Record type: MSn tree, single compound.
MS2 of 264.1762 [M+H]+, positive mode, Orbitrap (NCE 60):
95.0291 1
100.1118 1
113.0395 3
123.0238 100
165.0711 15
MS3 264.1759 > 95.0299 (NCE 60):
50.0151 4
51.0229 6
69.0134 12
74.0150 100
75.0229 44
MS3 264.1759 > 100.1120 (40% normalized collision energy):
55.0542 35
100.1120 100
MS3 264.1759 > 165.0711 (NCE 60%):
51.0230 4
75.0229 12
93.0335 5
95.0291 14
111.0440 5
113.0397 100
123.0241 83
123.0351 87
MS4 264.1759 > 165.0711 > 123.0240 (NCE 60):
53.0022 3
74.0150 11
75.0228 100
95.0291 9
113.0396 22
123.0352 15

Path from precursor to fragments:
C16H23FNO+ -(C10H19NO)-> C6H4F+
C16H23FNO+ -(C10H9FO)-> C6H14N+
C16H23FNO+ -(C6H13N)-> C10H10FO+ -(C3H6)-> C7H4FO+
Q: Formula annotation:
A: C16H22FNO
Q: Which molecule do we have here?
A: Melperone
Q: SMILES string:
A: CC1CCN(CCCC(=O)c2ccc(F)cc2)CC1
